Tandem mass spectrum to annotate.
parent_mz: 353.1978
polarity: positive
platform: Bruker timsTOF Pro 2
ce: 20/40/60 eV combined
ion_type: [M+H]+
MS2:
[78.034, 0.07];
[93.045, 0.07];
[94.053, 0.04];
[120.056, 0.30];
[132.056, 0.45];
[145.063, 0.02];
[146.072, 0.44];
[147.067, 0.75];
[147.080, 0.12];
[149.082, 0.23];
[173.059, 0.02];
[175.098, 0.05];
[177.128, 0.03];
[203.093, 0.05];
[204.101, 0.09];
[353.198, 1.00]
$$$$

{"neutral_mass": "352.1899", "precursor_ion": "C20H25N4O2+", "fragments": "147.067 C7H7N4+; 132.056 C7H6N3+; 120.056 C6H6N3+", "formula": "C20H24N4O2", "rdbe": "11", "groups": "amide; benzene ring; pyridine", "smiles": "CC(Oc1cccc(C(C)(C)C)c1)C(=O)NCc1nnc2ccccn12"}
